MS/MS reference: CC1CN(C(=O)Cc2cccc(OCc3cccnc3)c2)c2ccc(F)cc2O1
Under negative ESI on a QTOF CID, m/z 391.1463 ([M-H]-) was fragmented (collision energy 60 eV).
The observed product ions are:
104.0274 ... 52
125.0279 ... 74 C6H4FNO-
126.0362 ... 9 C6H5FNO-
132.0212 ... 100 C8H4O2-
164.0520 ... 2 C9H7FNO-
166.0666 ... 13 C12H8N-
194.0601 ... 3
